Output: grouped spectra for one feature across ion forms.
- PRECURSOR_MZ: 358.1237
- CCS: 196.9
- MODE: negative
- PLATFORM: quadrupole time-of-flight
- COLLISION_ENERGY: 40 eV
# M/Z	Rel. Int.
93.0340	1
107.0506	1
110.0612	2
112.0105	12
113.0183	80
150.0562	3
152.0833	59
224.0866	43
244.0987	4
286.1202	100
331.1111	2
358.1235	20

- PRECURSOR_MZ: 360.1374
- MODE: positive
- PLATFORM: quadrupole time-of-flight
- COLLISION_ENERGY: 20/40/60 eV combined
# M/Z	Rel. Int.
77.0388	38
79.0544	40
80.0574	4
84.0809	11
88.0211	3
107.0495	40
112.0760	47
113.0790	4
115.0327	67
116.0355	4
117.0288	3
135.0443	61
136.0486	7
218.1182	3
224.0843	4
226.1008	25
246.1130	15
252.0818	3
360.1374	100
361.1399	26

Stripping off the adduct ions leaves 359.1310 from 358.1237 as [M-H]-, 359.1301 from 360.1374 as [M+H]+.
Formula: C18H21N3O3S
Fragments: from the [M+H]+ precursor, 135.0443 C8H7O2+; 115.0327 C4H7N2S+; 112.0760 C6H10NO+; 107.0495 C7H7O+; 79.0544 C6H7+
Smiles: Cc1csc(NC(=O)C2CCN(C(=O)C3CC3c3ccco3)CC2)n1
Name: 1-[2-(furan-2-yl)cyclopropanecarbonyl]-N-(4-methyl-1,3-thiazol-2-yl)piperidine-4-carboxamide
